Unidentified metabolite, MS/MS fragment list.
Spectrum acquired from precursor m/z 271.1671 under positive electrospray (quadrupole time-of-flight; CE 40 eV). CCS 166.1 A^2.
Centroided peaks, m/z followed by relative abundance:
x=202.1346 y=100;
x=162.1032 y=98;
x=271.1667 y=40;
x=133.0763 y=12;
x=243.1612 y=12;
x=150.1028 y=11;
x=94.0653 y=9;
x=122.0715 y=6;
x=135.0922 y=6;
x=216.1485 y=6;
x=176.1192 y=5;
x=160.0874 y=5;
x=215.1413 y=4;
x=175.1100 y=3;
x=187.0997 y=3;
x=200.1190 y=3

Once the [M+H]+ adduct is accounted for, M = 271.1671 - 1.0073 = 270.1598 Da.
There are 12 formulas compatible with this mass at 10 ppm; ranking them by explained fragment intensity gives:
C14H18N6 +2.0 ppm, 97%
C11H19FN6O -2.3 ppm, 96%
C18H22O2 -8.0 ppm, 38%
C8H20F2N6O2 -6.5 ppm, 37%
Formula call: C14H18N6 | +2.0 ppm | RDBE 9
Interpretation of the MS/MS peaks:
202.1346 C12H16N3+, loss of C2H3N3
176.1192 C10H14N3+, loss of C4H5N3
162.1032 C9H12N3+, loss of C5H7N3
150.1028 C8H12N3+, loss of C6H7N3
135.0922 C8H11N2+, loss of C6H8N4
133.0763 C8H9N2+, loss of C6H10N4
122.0715 C6H8N3+, loss of C8H11N3
Best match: 2-cyclopropyl-4-methyl-6-[3-(4H-1,2,4-triazol-3-yl)pyrrolidin-1-yl]pyrimidine (C14H18N6), SMILES Cc1cc(N2CCC(c3nnc[nH]3)C2)nc(C2CC2)n1
